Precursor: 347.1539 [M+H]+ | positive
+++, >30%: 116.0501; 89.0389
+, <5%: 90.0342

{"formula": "C17H22N4O2S", "fragments": "116.0501 C8H6N+, 89.0389 C7H5+", "smiles": "Cc1nn(Cc2cccc(C#N)c2)c(C)c1S(=O)(=O)NC(C)(C)C", "name": "N-tert-butyl-1-[(3-cyanophenyl)methyl]-3,5-dimethyl-1H-pyrazole-4-sulfonamide", "instrument": "Bruker timsTOF Pro 2", "collision_energy": "60 eV", "ccs": "186.2"}
